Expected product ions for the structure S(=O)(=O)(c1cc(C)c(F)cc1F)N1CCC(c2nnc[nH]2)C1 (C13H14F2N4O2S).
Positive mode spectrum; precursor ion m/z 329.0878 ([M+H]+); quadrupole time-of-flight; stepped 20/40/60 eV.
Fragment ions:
over 30%: 96.0563 / 329.0887. 5 to 30%: 110.0593 / 127.0359 / 137.0828 / 143.0308 / 190.9979 / 201.0447. up to 5%: 68.0502 / 70.0408 / 83.0487 / 101.0203 / 110.0719 / 115.0360 / 174.9768.
Ion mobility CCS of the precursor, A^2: 172.7
